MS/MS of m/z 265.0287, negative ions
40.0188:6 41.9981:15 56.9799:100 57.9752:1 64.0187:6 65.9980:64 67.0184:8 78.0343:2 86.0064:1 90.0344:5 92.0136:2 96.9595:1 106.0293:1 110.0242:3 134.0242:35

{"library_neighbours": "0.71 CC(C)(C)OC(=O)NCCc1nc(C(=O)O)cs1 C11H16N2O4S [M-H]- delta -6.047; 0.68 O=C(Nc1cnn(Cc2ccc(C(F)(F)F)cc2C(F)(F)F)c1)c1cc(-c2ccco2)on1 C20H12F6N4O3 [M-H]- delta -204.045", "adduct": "[M-H]-", "neutral_mass": "266.0361", "formula": "C11H10N2O4S", "smiles": "O=C(O)c1csc(CCNC(=O)c2ccco2)n1", "instrument": "Orbitrap ID-X", "collision_energy": "NCE 60"}
